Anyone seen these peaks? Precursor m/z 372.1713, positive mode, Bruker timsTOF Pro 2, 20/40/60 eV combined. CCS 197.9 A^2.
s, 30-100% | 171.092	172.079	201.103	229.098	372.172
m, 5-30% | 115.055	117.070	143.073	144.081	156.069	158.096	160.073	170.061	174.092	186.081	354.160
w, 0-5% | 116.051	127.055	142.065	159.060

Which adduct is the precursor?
[M+H]+
Best-fit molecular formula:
C23H21N3O2
Which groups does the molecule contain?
amide, benzene ring, pyrimidine
Give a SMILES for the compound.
CC(C)c1ccc2nc(CC(=O)Nc3cccc4ccccc34)[nH]c(=O)c2c1
Compound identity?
N-(naphthalen-1-yl)-2-[4-oxo-6-(propan-2-yl)-3,4-dihydroquinazolin-2-yl]acetamide
